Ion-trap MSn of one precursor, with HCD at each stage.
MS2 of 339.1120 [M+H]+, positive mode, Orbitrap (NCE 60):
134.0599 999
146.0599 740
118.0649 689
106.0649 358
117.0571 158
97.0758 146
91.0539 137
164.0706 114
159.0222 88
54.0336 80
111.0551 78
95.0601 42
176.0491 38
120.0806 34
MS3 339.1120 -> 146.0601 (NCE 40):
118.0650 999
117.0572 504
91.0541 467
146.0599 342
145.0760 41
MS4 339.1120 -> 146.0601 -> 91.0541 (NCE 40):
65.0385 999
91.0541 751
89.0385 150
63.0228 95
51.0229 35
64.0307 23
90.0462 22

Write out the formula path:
C14H19N4O4S+ -(C5H11N3O3S)-> C9H8NO+ -(C2HNO)-> C7H7+
1. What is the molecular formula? C14H18N4O4S
2. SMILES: Cc1cnn(C)c1S(=O)(=O)NCC(Cc1ccccn1)C(=O)O
